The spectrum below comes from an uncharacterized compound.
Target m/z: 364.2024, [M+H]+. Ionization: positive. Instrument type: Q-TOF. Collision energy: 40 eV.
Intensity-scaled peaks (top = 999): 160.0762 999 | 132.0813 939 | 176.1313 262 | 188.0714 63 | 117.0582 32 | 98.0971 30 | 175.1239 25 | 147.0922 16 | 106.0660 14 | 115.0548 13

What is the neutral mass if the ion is [M+H]+? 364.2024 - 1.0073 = 363.1951 Da.
Within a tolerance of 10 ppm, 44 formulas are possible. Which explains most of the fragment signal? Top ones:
C22H25N3O2 +1.2 ppm, 100%
C19H26FN3O3 -1.9 ppm, 100%
C19H29N3O2S -8.1 ppm, 100%
Fragment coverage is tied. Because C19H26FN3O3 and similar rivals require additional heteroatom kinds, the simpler C22H25N3O2 is chosen (+1.2 ppm; RDBE 12).
Sub-formulas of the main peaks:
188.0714 C11H10NO2+, loss of C11H16N2
176.1313 C11H16N2+, loss of C11H10NO2
160.0762 C10H10NO+, loss of C12H16N2O
132.0813 C9H10N+, loss of C13H16N2O2
117.0582 C8H7N+, loss of C14H19N2O2
98.0971 C6H12N+, loss of C16H14N2O2
Structural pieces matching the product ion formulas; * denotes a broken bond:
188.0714 *C(=O)CN1C(=O)CCc2ccccc21
176.1313 *N1CCCCCC1c1ccncc1
160.0762 *CN1C(=O)CCc2ccccc21
132.0813 *CCCC(*)c1ccncc1
Result: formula C22H25N3O2, SMILES n1ccc(C2CCCCCN2C(=O)CN2C(=O)CCc3ccccc32)cc1
Configuration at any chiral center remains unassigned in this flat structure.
